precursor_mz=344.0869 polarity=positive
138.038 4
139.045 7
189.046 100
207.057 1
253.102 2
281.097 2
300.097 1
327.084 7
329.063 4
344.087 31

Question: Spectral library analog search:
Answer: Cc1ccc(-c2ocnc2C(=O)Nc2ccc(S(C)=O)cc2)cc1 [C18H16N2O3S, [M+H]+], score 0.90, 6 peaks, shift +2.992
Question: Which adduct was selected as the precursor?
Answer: [M+H]+
Question: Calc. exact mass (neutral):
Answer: 343.0791
Question: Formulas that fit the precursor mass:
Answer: C17H14FN3O2S (+1.6 ppm), C14H12F3N3O4 (+4.8 ppm), C19H12F3NO2 (-7.0 ppm), C11H15Cl2N9 (-9.1 ppm); 91 CHNOPSFCl formulas within 10 ppm
Question: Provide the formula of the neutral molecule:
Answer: C17H14FN3O2S
Question: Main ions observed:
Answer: 189.046 C10H6FN2O+; 139.045 C7H9NS+; 138.038 C7H8NS+
Question: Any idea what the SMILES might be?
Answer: CS(=O)c1ccc(NC(=O)c2ccn(-c3ccccc3F)n2)cc1
Question: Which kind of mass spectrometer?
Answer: Bruker timsTOF Pro 2
Question: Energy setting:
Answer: 20 eV
Question: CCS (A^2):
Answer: 186.8
